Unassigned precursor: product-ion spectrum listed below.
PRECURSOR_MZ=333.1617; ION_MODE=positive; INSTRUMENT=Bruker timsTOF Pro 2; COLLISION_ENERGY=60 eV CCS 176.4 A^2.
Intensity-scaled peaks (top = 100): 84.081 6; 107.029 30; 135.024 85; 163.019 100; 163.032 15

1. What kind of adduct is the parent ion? [M+H]+
2. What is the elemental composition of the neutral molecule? C18H21FN2O3
3. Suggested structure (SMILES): C1CCCC(CC(=O)NCC)N1C(=O)c1ccc(F)c2occc12
